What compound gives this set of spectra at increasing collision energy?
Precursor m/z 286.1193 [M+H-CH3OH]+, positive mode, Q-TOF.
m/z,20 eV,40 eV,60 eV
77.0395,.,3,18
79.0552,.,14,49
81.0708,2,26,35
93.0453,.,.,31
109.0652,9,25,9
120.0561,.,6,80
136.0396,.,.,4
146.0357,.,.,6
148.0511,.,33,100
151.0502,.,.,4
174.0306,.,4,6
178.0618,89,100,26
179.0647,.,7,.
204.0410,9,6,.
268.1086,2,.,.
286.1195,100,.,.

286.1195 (C15H16N3O3+) is most intense at low collision energy but is overtaken by 148.0511 (C7H6N3O+) at high collision energy.
Formula	C16H19N3O4
Smiles	COCCn1cc(NC(=O)CCc2ccccc2C(=O)O)cn1
